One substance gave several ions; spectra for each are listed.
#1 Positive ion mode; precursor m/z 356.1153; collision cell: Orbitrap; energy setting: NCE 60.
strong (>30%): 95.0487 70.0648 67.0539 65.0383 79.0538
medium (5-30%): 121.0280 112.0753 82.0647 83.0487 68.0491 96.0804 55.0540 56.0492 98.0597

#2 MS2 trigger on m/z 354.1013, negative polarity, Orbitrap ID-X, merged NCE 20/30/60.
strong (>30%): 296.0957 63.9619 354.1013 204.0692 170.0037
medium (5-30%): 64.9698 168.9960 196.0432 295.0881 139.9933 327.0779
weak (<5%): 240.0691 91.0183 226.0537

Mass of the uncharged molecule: 355.1080 from 356.1153 as [M+H]+; 355.1086 from 354.1013 as [M-H]-.
Q: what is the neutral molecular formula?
C16H21NO6S
Peak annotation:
from the [M+H]+ precursor, 95.0487 C6H7O+, 79.0538 C6H7+, 70.0648 C4H8N+, 67.0539 C5H7+, 65.0383 C5H5+
Proposed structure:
O=S(=O)(c1ccc(C(=O)O)cc1OC)N(CC1CCOC1)C1CC1
